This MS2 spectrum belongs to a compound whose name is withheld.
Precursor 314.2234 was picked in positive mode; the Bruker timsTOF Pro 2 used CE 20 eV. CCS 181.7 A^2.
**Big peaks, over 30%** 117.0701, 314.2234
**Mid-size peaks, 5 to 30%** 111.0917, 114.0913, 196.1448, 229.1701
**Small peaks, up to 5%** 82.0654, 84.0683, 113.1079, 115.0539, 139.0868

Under [M+H]+, neutral M equals 314.2234 - 1.0073 = 313.2161 Da.
Accurate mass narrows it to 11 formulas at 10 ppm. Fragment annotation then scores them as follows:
C16H28FN3O2 -1.4 ppm, 35%
C19H27N3O +2.3 ppm, 100%
C9H25F2N9O +3.5 ppm, 39%
C12H24FN9 +7.2 ppm, 72%
Most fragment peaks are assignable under C19H27N3O, so it is kept (+2.3 ppm, RDBE 8).
Sub-formulas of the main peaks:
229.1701 C15H21N2+, loss of C4H7NO
196.1448 C10H18N3O+, loss of C9H10
117.0701 C9H9+, loss of C10H19N3O
114.0913 C6H12NO+, loss of C13H16N2
111.0917 C6H11N2+, loss of C13H17NO
Candidate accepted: CC(C(=O)NC1CC1)N1CCN(CC=Cc2ccccc2)CC1, C19H27N3O.
